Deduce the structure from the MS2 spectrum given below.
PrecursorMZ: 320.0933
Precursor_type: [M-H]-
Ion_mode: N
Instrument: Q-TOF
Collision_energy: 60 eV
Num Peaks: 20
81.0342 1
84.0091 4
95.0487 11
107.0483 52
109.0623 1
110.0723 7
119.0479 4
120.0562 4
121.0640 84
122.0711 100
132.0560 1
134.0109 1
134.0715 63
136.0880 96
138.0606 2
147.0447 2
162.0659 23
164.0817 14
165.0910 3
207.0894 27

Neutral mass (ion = [M-H]-): 320.0933 + 1.0073 = 321.1006 Da.
Of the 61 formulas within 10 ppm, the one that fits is C14H16ClN5O2 (+4.1 ppm, RDBE 9).
So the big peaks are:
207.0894 C9H11N4O2-, loss of C5H4ClN
164.0817 C8H10N3O-, loss of C6H5ClN2O
162.0659 C8H8N3O-, loss of C6H7ClN2O
136.0880 C7H10N3-, loss of C7H5ClN2O2
134.0715 C7H8N3-, loss of C7H7ClN2O2
122.0711 C6H8N3-, loss of C8H7ClN2O2
110.0723 C5H8N3-, loss of C9H7ClN2O2
Candidate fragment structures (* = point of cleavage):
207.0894 *C(=O)NC1COCC1c1n[nH]c(CC)n1
164.0817 *C1COCC1c1n[nH]c(CC)n1
122.0711 *CC(*)c1n[nH]c(CC)n1
110.0723 *C(*)c1n[nH]c(CC)n1
Identified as rac-3-chloro-N-[(3R,4R)-4-(5-ethyl-1H-1,2,4-triazol-3-yl)oxolan-3-yl]pyridine-4-carboxamide (C14H16ClN5O2); SMILES: CCc1nc(C2COCC2NC(=O)c2ccncc2Cl)n[nH]1
